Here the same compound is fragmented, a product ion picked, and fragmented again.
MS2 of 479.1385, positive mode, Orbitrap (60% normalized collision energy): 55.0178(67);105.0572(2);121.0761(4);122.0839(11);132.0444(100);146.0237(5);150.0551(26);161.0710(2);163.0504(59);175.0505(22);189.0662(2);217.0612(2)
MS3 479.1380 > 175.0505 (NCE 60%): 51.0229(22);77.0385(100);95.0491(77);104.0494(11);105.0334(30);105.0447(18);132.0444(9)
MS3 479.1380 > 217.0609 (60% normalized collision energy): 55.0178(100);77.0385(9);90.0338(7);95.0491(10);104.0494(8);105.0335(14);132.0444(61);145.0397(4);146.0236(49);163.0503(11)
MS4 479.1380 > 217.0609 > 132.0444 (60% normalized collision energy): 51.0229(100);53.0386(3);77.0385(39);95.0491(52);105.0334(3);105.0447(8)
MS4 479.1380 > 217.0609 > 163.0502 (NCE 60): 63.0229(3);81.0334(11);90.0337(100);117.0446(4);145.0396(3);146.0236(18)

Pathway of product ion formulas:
C24H23N4O5S+ -(C15H16N2O3S)-> C9H7N2O2+
C24H23N4O5S+ -(C13H14N2O2S)-> C11H9N2O3+ -(C3H3NO2)-> C8H6NO+
C24H23N4O5S+ -(C13H14N2O2S)-> C11H9N2O3+ -(C3H2O)-> C8H7N2O2+
1. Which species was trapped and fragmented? [M+H]+
2. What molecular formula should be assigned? C24H22N4O5S
3. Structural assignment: O=S(=O)(Nc1cc(NC(=O)CCn2c(=O)[nH]c(=O)c3ccccc32)ccc1C)c1ccccc1
